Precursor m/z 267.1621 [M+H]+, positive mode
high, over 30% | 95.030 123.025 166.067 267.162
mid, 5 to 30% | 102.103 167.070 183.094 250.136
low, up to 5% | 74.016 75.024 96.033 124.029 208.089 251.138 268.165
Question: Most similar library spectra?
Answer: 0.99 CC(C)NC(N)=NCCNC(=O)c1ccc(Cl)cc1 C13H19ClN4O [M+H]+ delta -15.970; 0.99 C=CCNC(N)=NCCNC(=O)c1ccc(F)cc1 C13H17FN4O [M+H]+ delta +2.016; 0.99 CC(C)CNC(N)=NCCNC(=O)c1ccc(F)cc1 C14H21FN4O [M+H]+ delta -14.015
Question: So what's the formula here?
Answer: C13H19FN4O
Question: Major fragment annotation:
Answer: 250.136 C13H17FN3O+; 166.067 C9H9FNO+; 123.025 C7H4FO+; 102.103 C4H12N3+; 95.030 C6H4F+
Question: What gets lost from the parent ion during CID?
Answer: H3N (ammonia) to 250.136
Question: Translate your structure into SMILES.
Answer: CC(C)NC(N)=NCCNC(=O)c1ccc(F)cc1
Question: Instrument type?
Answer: Bruker timsTOF Pro 2
Question: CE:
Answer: stepped 20/40/60 eV
Question: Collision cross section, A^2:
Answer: 166.1
